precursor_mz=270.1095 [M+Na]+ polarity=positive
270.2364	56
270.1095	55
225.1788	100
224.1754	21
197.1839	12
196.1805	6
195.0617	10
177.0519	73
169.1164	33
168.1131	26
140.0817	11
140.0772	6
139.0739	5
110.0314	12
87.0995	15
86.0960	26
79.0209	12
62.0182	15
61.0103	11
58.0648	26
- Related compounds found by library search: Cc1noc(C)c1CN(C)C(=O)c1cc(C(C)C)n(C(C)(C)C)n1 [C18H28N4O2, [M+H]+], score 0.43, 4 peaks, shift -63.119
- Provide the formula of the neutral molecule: C14H17NO3
- Identify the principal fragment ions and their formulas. 177.0519 C8H10NaO3+, 86.0960 C5H12N+, 58.0648 C3H8N+
- What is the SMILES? O=C(O)C1CCCCC1C(=O)Nc1ccccc1
- Give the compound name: 2-(phenylcarbamoyl)cyclohexane-1-carboxylic Acid
- MS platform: Orbitrap ID-X, MSn scans merged into one pseudo-MS2
- Collision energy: NCE 20/30/40/60 merged
